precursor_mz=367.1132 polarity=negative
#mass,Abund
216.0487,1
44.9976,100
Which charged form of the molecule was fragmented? [M+HCOO]-
Which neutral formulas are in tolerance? C14H13F3N6 (-1.2 ppm), C9H19FN8S2 (-2.5 ppm), C11H14N8O4 (+3.7 ppm); 31 CHNOPSFCl formulas within 5 ppm
Elemental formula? C14H13F3N6
Structure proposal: CN(CCc1ccncc1)c1ccc2nnc(C(F)(F)F)n2n1
Instrument: Orbitrap ID-X
Energy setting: NCE 15/20/60 merged
